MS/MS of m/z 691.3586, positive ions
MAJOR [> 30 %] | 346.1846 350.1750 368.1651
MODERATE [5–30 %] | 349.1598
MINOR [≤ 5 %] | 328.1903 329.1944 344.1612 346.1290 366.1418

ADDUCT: [2M+H]+
NEUTRAL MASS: 345.1740
FORMULA: C20H24FNO3
INSTRUMENT: Bruker timsTOF Pro 2
COLLISION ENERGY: 20 eV
CCS: 251.3
